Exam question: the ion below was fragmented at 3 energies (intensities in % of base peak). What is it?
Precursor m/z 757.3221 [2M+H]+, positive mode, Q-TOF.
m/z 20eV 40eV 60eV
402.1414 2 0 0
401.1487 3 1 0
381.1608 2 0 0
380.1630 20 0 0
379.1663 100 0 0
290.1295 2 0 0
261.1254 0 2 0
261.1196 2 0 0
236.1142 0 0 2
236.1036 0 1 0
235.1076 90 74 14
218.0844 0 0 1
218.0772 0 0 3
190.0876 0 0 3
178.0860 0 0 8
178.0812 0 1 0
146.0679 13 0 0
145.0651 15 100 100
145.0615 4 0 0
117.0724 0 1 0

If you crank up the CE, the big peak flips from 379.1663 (C22H23N2O4+) to 145.0651 (C10H9O+).
Top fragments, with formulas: 379.1663 C22H23N2O4+; 235.1076 C12H15N2O3+; 145.0651 C10H9O+
Based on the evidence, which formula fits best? C22H22N2O4
Structure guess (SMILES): CC(NC(=O)COc1cccc(N2CCCC2=O)c1)c1cc2ccccc2o1
